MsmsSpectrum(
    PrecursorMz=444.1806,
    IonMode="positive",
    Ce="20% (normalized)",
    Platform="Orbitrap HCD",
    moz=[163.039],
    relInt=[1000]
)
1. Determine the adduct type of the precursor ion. [M+H]+
2. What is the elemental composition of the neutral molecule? C27H25NO5
3. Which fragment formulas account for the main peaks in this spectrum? 163.039 C9H7O3+
4. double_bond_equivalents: 16
5. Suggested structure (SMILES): Cc1ccc(C)c(CN2C(=O)C(O)(CC(=O)c3ccc4c(c3)OCCO4)c3ccccc32)c1
